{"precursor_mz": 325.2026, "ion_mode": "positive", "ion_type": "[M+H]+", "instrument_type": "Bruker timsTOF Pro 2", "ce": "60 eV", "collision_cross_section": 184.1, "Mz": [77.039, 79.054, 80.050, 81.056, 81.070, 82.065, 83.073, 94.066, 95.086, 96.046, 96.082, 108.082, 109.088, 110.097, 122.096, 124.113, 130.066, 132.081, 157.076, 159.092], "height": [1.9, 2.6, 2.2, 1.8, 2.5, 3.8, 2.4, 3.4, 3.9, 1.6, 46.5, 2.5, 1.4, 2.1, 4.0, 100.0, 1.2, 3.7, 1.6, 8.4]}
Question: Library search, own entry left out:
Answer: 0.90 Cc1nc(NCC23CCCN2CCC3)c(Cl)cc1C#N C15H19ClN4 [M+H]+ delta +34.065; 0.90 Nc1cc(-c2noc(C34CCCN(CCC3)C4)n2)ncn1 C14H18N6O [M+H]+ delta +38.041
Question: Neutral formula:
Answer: C19H24N4O
Question: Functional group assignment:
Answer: tertiary amine, pyridine, piperidine
Question: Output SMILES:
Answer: c1cc2c(c(-c3noc(C45CCCN(CCC4)C5)n3)n1)CCCC2
Question: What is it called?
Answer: 1-(5-{1-azabicyclo[3.3.1]nonan-5-yl}-1,2,4-oxadiazol-3-yl)-5,6,7,8-tetrahydroisoquinoline
